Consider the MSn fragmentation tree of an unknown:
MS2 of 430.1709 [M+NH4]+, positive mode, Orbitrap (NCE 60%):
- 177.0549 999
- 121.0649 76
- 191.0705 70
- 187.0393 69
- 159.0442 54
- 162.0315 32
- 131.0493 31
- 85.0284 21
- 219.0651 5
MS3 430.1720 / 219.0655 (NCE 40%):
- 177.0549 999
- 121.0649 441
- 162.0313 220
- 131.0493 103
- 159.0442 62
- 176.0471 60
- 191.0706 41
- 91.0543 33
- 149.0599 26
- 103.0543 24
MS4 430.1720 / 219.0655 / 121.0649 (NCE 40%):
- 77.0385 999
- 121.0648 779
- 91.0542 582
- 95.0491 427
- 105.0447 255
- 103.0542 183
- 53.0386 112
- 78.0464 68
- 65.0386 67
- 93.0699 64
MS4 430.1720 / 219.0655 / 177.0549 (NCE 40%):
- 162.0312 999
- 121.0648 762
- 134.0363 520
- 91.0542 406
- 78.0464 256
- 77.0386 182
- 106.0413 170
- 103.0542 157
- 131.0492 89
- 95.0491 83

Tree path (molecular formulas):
C19H28NO10+, minus C7H17NO6 gives C12H11O4+, minus C4H2O3 gives C8H9O+
C19H28NO10+, minus C7H17NO6 gives C12H11O4+, minus C2H2O gives C10H9O3+
Q: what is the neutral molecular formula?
C19H24O10
What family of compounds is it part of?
Organooxygen compounds / Carbohydrates and carbohydrate conjugates
Identify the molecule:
Cnidioside B methyl ester
Compound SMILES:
COC(=O)CCc1cc2ccoc2c(OC)c1OC1OC(CO)C(O)C(O)C1O
